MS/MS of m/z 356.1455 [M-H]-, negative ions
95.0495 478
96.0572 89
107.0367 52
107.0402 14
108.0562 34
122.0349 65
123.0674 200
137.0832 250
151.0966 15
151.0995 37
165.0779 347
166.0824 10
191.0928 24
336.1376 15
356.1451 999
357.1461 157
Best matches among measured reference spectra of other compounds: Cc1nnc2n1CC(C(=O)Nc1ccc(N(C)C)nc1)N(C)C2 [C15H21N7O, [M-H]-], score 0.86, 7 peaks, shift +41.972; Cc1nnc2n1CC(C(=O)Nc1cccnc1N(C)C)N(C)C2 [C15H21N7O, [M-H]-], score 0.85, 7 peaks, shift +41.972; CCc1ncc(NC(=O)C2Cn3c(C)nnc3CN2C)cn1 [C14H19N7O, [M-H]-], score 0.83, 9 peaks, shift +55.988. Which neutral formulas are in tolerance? C14H18F3N7O (+0.8 ppm), C13H29Cl2N5S (+2.0 ppm), C10H25Cl2N9O (-8.8 ppm); 65 CHNOPSFCl formulas within 10 ppm. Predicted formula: C14H18F3N7O. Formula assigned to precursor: C14H17F3N7O-. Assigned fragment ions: 165.0779 C7H9N4O-; 137.0832 C6H9N4-; 123.0674 C5H7N4-; 122.0349 C5H4N3O-; 96.0572 C4H6N3-. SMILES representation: n1(CC(F)(F)F)nc(NC(=O)C2Cn3c(C)nnc3CN2C)cc1C. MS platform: Bruker timsTOF Pro 2. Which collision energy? stepped 20/40/60 eV. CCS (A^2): 187.0.
